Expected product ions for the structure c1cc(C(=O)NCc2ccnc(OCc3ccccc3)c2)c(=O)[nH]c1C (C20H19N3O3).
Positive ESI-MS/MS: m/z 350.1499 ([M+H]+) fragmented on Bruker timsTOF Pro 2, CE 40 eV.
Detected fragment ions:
80.050 3 = C5H6N+, 91.055 100 = C7H7+, 108.045 6 = C6H6NO+, 123.056 3 = C6H7N2O+, 124.064 3 = C6H8N2O+, 136.040 81 = C7H6NO2+, 137.072 3 = C7H9N2O+, 153.070 4, 170.097 5 = C12H12N+, 180.082 6 = C13H10N+, 196.076 5 = C13H10NO+, 198.092 14 = C13H12NO+, 215.119 11 = C13H15N2O+
Collision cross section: 184.8
